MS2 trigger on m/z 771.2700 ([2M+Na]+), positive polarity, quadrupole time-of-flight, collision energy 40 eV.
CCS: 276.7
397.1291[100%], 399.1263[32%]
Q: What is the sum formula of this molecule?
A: C20H23ClN2O3
Q: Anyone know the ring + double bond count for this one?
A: 10
